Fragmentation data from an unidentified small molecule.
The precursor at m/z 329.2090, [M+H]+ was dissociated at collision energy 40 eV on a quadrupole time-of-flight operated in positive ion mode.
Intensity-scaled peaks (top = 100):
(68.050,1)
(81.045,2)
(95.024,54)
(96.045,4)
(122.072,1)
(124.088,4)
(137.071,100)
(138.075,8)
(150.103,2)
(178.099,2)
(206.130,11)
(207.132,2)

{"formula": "C17H24N6O", "groups": "amide; tertiary amine; pyrrolidine; pyrazole; pyrimidine", "smiles": "CCCn1cc(C(=O)N2CCC(N(C)Cc3ncccn3)C2)cn1"}
